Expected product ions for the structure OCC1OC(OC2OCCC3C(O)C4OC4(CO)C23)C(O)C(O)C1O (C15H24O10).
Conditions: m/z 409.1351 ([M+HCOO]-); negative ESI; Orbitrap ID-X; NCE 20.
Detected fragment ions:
over 30%	363.1285 [C15H23O10-] 201.0758 [C9H13O5-] 171.0654 [C8H11O4-] 44.9976 [CHO2-]
5 to 30%	409.1342 183.0652 [C9H11O4-] 179.0552 [C6H11O6-] 165.0548 [C9H9O3-] 161.0446 [C6H9O5-] 119.0343 [C4H7O4-] 113.0237 [C5H5O3-] 101.0237 [C4H5O3-] 89.0238 [C3H5O3-] 59.0132 [C2H3O2-]
up to 5%	143.0341 [C6H7O4-] 71.0132 [C3H3O2-]
